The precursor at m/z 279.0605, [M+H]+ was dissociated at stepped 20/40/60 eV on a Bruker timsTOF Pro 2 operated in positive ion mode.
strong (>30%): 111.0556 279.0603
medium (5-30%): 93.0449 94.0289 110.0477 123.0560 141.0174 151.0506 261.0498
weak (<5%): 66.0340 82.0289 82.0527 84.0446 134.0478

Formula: C13H11FN2O2S
Smiles: O=C(CSc1ccc(F)cc1)Nc1ncccc1O
